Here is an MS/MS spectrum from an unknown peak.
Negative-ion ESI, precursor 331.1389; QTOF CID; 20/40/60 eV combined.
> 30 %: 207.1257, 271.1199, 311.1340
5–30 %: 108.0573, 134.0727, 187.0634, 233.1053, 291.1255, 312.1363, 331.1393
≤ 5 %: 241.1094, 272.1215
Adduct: [M-H]-
Formula: C14H19F3N4O2
Smiles: Cc1nccc(NC2COCCC2NC(=O)CCC(F)(F)F)n1
